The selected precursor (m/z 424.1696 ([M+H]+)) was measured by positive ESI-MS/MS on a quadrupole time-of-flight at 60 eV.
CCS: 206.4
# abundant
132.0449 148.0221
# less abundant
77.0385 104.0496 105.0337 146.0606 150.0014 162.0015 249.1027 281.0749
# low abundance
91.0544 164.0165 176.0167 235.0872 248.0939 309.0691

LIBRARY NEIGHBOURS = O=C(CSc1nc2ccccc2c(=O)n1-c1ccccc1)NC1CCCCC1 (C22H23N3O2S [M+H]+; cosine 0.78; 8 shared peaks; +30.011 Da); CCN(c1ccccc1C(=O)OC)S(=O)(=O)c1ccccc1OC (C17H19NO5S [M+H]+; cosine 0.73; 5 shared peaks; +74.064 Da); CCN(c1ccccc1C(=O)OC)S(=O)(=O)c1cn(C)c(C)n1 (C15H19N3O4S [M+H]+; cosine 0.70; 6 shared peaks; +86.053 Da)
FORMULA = C23H25N3O3S
FRAGMENTS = 309.0691 C17H13N2O2S+, 281.0749 C16H13N2OS+, 162.0015 C8H4NOS+, 91.0544 C7H7+, 77.0385 C6H5+
SMILES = Cc1ccc(-n2c(SCC(=O)N3CC(C)OC(C)C3)nc3ccccc3c2=O)cc1
